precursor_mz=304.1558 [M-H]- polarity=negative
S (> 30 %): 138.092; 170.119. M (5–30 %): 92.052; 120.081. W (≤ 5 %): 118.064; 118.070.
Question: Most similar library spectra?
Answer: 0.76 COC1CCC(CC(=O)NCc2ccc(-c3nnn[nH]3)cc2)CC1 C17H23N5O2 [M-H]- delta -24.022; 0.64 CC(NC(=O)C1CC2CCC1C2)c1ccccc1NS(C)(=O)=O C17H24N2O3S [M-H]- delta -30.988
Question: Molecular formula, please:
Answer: C17H23NO4
Question: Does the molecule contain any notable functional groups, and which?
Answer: carboxylic acid; amide; methoxy; benzene ring
Question: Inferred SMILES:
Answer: O=C(NCc1ccc(C(=O)O)cc1)C(OC)C1CCCCC1
Question: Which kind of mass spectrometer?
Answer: Bruker timsTOF Pro 2
Question: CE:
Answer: 60 eV
Question: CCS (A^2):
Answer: 191.0
